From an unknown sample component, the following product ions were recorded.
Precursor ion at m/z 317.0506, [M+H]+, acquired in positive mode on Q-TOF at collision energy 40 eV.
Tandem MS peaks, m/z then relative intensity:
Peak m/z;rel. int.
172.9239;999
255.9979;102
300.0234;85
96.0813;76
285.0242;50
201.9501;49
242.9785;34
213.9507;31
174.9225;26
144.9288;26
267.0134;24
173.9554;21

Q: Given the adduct [M+H]+, what is the neutral mass? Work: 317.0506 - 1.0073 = 316.0433 Da.
Elemental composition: C12H17BrN2O3, +3.4 ppm, RDBE 5.
Assign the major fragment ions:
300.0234 C12H15BrNO3+, loss of ammonia (H3N)
285.0242 C11H14BrN2O2+, loss of methanol (CH4O)
255.9979 C10H11BrNO2+, loss of C2H7NO
172.9239 C5H2BrO2+, loss of C7H16N2O
96.0813 C6H10N+, loss of C6H8BrNO3
Bond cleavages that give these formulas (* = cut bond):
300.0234 *CC1CC(OC)CCN1C(=O)c1coc(Br)c1
285.0242 *C1CCN(C(=O)c2coc(Br)c2)C(CN)C1
255.9979 *C1CCN(C(=O)c2coc(Br)c2)C(*)C1
172.9239 *C(=O)c1coc(Br)c1
Answer: C12H17BrN2O3, COC1CCN(C(=O)c2coc(Br)c2)C(CN)C1
